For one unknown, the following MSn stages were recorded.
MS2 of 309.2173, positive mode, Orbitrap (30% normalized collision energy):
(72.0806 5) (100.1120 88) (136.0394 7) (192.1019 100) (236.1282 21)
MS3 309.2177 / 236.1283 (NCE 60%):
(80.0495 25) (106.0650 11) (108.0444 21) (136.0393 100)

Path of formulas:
C17H29N2O3+, minus C4H11N gives C13H18NO3+
- So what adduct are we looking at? [M+H]+
- Which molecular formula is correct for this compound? C17H28N2O3
- Molecule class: Benzenoids > Benzene and substituted derivatives > Benzoic acids and derivatives
- Any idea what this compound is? Oxybuprocaine
- Enter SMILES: CCN(CC)CCOC(=O)c1ccc(N)c(OCCCC)c1
